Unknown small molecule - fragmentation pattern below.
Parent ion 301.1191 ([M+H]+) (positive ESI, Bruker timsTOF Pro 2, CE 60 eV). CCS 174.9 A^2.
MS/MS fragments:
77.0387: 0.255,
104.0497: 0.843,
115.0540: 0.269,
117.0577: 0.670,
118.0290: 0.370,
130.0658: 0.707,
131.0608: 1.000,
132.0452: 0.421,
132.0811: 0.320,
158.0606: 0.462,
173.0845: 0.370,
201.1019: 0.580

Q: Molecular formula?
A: C16H16N2O4
Q: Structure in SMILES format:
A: Cc1nc(-c2cccc(N3CC(C(=O)O)CC3=O)c2)oc1C
